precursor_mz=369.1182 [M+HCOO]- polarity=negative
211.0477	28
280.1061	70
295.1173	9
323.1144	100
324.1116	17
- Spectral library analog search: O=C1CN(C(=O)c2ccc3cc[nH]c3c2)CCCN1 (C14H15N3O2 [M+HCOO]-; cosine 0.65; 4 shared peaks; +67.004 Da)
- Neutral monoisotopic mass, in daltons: 324.1198
- what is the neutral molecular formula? C15H15F3N4O
- Fragment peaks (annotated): 323.1144 C15H14F3N4O-; 295.1173 C14H14F3N4-; 280.1061 C14H13F3N3-; 211.0477 C10H6F3N2-
- Putative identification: 4-[2-(trifluoromethyl)quinolin-4-yl]piperazine-2-carboxamide
- SMILES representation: n1c(C(F)(F)F)cc(N2CCNC(C(N)=O)C2)c2ccccc12
- Instrument: Bruker timsTOF Pro 2
- Collision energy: 20/40/60 eV combined
- CCS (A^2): 182.8
